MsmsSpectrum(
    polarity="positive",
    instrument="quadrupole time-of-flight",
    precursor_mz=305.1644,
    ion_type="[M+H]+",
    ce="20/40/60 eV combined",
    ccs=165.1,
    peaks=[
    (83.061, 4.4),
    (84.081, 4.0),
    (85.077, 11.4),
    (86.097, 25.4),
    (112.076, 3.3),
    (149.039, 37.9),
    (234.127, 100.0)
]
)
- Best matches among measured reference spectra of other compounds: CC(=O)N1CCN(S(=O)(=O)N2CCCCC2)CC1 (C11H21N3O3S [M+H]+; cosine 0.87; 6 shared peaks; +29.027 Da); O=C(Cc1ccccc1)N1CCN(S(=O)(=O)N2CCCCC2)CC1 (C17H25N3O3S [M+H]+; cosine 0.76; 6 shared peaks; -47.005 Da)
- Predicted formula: C12H24N4O3S
- Putative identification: N-ethyl-4-(piperidine-1-sulfonyl)piperazine-1-carboxamide
- SMILES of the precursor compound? CCNC(=O)N1CCN(S(=O)(=O)N2CCCCC2)CC1
